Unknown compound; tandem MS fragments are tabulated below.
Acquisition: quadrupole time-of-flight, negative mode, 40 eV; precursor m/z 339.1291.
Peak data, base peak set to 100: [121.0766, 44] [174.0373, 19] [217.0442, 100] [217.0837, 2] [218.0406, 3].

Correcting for [M-H]-, the parent compound comes out at 339.1291 + 1.0073 = 340.1364 Da.
59 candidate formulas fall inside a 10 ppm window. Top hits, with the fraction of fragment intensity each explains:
C18H20N4OS +1.7 ppm, 100%
C10H16N10O4 +2.3 ppm, 100%
C15H18F2N4O3 +4.9 ppm, 100%
The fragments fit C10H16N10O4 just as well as C18H20N4OS, but the true formula is C18H20N4OS (+1.7 ppm, RDBE 11).
Subformula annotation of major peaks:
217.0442 C11H9N2OS-, loss of C7H10N2
174.0373 C10H8NS-, loss of C8H11N3O
121.0766 C7H9N2-, loss of C11H10N2OS
Which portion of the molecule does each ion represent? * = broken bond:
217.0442 *NC(=O)c1ccc(-c2csc(C)n2)cc1
174.0373 *c1ccc(-c2csc(C)n2)cc1
121.0766 *C(c1ncc[nH]1)C(C)C
This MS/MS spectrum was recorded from Cc1nc(-c2ccc(C(=O)NC(c3ncc[nH]3)C(C)C)cc2)cs1, which has the formula C18H20N4OS.
The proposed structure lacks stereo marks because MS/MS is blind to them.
